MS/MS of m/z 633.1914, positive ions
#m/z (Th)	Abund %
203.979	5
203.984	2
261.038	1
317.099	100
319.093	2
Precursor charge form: [2M+H]+. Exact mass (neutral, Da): 316.0915. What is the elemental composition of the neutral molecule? C13H20N2O3S2. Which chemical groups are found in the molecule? amide, sulfonamide, thiophene. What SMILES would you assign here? NS(=O)(=O)c1cc(C(=O)N(CC(C)C)C2CC2)sc1C. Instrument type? Bruker timsTOF Pro 2. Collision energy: 20 eV. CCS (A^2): 231.7.
